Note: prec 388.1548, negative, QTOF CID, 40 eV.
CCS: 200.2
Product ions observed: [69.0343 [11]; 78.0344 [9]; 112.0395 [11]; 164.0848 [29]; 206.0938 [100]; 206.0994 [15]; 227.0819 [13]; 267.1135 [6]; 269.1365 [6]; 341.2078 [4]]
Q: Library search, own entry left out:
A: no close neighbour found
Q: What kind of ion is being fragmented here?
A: [M+Cl]-
Q: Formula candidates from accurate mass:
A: C19H23N5O2 (+0.6 ppm), C11H27N7O4S (+2.5 ppm), C14H23F4N5O (+4.3 ppm), C11H28ClN9S (-6.5 ppm); 33 CHNOPSFCl formulas within 10 ppm
Q: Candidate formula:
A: C19H23N5O2
Q: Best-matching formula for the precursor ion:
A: C19H23ClN5O2-
Q: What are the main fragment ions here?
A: 227.0819 C13H11N2O2-; 206.0938 C10H12N3O2-; 78.0344 C5H4N-; 69.0343 C4H5O-
Q: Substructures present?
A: amide, lactam, pyridine, pyrazole
Q: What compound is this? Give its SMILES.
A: n1ccc(C2C(C(=O)NCc3cnn(C)c3)CCC(=O)N2C2CC2)cc1
